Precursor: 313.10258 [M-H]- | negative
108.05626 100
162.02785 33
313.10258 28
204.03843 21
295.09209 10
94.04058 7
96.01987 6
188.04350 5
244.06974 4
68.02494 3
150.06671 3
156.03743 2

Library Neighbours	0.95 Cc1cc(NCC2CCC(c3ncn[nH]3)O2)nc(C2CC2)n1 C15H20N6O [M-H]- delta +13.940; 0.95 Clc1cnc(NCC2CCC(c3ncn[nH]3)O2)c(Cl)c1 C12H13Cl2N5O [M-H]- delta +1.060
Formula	C12H13F3N6O
Fragments	295.09209 C12H10F3N6-, 162.02785 C5H3F3N3-, 108.05626 C5H6N3-, 96.01987 C3H2N3O-, 94.04058 C4H4N3-
Neutral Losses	H2O (water) to 295.09209
Groups	pyrimidine; trifluoromethyl
Smiles	FC(F)(F)c1ccnc(NCC2CCC(c3ncn[nH]3)O2)n1
Instrument	Orbitrap ID-X
Collision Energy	NCE 30
